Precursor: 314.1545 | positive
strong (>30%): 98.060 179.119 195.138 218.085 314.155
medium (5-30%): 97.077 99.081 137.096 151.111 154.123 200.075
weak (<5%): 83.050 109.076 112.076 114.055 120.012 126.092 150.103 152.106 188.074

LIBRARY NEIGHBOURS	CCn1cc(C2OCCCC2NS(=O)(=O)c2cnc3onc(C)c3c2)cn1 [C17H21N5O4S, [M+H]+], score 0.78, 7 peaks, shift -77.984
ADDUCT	[M+H]+
NEUTRAL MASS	313.1460
FORMULA	C14H23N3O3S
FRAGMENTS	218.085 C9H16NO3S+, 200.075 C9H14NO2S+, 188.074 C8H14NO2S+, 179.119 C10H15N2O+, 120.012 C3H6NO2S+, 98.060 C5H8NO+, 97.077 C5H9N2+
SMILES	C=CCCS(=O)(=O)NC1CCCOC1c1cnn(CC)c1
NAME	rac-N-[(2R,3S)-2-(1-ethyl-1H-pyrazol-4-yl)oxan-3-yl]but-3-ene-1-sulfonamide
INSTRUMENT	Bruker timsTOF Pro 2
COLLISION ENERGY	20 eV
